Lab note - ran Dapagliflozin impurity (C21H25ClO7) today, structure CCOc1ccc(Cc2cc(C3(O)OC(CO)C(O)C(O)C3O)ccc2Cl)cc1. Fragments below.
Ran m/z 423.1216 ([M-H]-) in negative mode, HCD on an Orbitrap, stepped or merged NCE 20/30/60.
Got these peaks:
strong (>30%): 303.0779
medium (5-30%): 59.0133 181.0655 315.0777
weak (<5%): 89.0238 245.0724 357.0890
